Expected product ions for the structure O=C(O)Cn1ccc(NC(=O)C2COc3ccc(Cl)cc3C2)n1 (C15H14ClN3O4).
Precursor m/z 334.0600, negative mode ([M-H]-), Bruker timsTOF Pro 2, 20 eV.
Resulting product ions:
ProductMz, rel. int., assignment
167.027, 16, C9H8ClO-
180.022, 4, C9H7ClNO-
181.006, 14, C9H6ClO2-
210.032, 100, C10H9ClNO2-
290.068, 2, C14H13ClN3O2-
334.060, 13, C15H13ClN3O4-
CCS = 183.4
